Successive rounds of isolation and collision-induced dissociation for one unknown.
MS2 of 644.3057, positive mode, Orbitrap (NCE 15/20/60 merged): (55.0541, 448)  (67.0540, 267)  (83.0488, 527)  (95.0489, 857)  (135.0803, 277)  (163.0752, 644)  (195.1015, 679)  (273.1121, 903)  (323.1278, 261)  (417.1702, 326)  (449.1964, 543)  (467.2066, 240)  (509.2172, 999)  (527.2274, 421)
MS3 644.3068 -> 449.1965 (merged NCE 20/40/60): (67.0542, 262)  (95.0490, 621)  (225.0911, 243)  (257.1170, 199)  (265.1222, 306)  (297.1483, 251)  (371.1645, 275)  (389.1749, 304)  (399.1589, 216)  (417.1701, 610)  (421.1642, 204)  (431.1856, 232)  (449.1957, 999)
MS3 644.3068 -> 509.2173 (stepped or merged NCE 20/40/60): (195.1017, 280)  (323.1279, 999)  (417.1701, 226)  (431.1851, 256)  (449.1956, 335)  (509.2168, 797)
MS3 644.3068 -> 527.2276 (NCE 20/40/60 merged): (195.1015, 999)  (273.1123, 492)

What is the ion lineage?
C34H46NO11+ -(C7H17NO5)-> C27H29O6+
C34H46NO11+ -(C5H13NO3)-> C29H33O8+
C34H46NO11+ -(C5H11NO2)-> C29H35O9+
Question: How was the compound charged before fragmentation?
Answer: [M+NH4]+
Question: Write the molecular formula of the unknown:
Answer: C34H42O11
Question: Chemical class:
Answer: Lipids and lipid-like molecules > Prenol lipids > Triterpenoids
Question: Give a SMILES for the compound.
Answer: CC=C(C)C(=O)OC1C2(O)CC3=C4CC(=O)OC(c5ccoc5)C4(C)CCC3C(C)(C2=O)C(C(OC(C)=O)C(=O)OC)C1(C)C
